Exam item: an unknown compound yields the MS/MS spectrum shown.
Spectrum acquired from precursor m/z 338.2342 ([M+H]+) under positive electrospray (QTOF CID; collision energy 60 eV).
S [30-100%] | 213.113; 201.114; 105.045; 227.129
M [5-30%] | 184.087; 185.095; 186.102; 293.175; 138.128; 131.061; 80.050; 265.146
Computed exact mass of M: 337.2266
Determine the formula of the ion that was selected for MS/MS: C20H28N5+
Which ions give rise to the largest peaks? 293.175 C18H21N4+; 227.129 C13H15N4+; 213.113 C12H13N4+; 201.114 C11H13N4+; 186.102 C11H12N3+; 185.095 C11H11N3+; 184.087 C11H10N3+; 105.045 C6H5N2+
Assignment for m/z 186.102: C11H12N3+
Which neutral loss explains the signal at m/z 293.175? C2H7N
Anyone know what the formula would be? C20H27N5
Degrees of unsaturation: 10
Which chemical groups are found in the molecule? secondary amine; aniline nitrogen; pyridine; piperidine; pyrimidine
SMILES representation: CCc1cc(N2CCCC3(CCNCC3)C2)nc(-c2ccncc2)n1
